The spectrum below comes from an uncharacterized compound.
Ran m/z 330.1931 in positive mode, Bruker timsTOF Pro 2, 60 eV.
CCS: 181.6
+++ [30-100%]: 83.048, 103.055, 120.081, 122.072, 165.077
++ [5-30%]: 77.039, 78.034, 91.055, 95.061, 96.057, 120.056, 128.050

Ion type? [M+H]+
What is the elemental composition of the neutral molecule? C17H23N5O2
Any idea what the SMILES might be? CCOC(CNC(=O)NC1CCc2ncnn2C1)c1ccccc1
Name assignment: 1-(2-ethoxy-2-phenylethyl)-3-{5H,6H,7H,8H-[1,2,4]triazolo[1,5-a]pyridin-6-yl}urea
